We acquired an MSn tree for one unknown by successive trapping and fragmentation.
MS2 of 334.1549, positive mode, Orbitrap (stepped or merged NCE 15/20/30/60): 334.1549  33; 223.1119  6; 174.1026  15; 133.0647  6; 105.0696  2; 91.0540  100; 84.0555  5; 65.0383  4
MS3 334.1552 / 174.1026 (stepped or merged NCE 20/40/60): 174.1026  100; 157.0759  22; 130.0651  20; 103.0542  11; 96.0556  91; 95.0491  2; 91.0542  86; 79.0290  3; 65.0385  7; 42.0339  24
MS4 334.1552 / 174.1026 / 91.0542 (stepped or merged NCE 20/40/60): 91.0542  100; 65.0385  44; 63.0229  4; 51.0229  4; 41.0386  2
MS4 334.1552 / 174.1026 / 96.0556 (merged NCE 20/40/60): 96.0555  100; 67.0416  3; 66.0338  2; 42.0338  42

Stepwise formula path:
C20H20N3O2+, minus C10H8O2 gives C10H12N3+, minus C3H5N3 gives C7H7+
C20H20N3O2+, minus C10H8O2 gives C10H12N3+, minus C6H6 gives C4H6N3+
1. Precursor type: [M+H]+
2. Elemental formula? C20H19N3O2
3. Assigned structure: c1cccc(Cn2cc(NC(=O)C3CCOc4ccccc43)cn2)c1
